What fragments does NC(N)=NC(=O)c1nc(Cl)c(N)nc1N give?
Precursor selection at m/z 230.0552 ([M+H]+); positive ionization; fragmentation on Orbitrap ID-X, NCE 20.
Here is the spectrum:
60.0555;71 <CH6N3+>,
86.0347;6 <C2H4N3O+>,
171.0068;15 <C5H4ClN4O+>,
188.0332;4,
189.0171;100,
213.0285;4 <C6H6ClN6O+>,
230.0549;89 <C6H9ClN7O+>
